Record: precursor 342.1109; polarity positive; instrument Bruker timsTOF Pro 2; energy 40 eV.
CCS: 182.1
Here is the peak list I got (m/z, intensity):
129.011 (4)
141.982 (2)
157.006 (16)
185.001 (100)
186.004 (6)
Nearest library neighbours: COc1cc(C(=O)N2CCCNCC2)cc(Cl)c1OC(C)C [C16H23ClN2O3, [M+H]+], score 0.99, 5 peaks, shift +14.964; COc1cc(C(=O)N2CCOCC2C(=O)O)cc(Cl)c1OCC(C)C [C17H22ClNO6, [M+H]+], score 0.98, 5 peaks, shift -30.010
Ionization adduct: [M+H]+
Which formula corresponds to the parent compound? C16H20ClNO5
Precursor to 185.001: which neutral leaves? C8H15NO2
Unsaturation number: 7
What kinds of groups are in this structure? carboxylic acid; amide; methoxy; benzene ring; pyrrolidine; aryl chloride
Name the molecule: (2R)-1-(3-chloro-5-methoxy-4-propoxybenzoyl)pyrrolidine-2-carboxylic acid
Which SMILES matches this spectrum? c1(OC)cc(C(=O)N2CCCC2C(=O)O)cc(Cl)c1OCCC
